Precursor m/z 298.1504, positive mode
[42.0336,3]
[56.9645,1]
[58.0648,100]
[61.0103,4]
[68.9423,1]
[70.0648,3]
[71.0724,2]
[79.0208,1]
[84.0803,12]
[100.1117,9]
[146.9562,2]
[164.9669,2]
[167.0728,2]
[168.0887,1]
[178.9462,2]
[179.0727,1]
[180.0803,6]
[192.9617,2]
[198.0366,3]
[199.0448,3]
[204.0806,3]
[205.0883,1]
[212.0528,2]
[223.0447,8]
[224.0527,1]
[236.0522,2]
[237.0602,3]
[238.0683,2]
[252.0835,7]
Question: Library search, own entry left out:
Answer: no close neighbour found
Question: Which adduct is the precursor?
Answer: [M]+
Question: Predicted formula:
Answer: C18H22N2S
Question: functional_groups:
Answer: tertiary amine, aniline nitrogen, benzene ring
Question: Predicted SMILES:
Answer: CC(CN(C)C)CN1c2ccccc2Sc2ccccc21
Question: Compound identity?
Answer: trimeprazine
Question: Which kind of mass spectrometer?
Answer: Orbitrap ID-X
Question: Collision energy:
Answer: NCE 60%
